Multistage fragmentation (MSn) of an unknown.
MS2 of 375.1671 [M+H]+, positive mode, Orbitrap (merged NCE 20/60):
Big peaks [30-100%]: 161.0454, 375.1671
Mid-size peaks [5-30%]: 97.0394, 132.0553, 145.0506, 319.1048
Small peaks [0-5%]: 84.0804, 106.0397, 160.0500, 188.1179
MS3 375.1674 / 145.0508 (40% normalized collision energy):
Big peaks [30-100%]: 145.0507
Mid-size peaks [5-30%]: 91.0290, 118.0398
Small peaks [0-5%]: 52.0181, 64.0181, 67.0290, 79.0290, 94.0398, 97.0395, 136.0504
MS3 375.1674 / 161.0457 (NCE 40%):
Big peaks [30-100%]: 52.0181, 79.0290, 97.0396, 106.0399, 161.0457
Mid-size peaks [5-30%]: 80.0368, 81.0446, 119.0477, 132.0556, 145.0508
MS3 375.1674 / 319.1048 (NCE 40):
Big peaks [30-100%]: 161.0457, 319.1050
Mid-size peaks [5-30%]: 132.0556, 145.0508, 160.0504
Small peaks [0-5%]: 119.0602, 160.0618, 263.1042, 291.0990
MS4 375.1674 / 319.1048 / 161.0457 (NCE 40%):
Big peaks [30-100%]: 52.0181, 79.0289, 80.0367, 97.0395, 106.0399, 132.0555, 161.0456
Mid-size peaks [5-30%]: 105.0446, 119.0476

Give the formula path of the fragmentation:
C19H19N8O+, minus C4H8 gives C15H11N8O+
Identify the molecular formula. C19H18N8O. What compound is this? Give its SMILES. CCC(C)n1ncc2c(-c3nc(-c4cnc5cnccn45)no3)cc(C)nc21.
